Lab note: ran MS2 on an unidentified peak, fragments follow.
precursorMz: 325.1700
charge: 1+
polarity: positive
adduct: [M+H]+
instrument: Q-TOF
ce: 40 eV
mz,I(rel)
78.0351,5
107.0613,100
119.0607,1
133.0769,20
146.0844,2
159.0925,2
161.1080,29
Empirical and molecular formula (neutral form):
C15H24N4O2S
Which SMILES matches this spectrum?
CN(C1CCN(c2ccccn2)CC1)S(=O)(=O)N1CCCC1
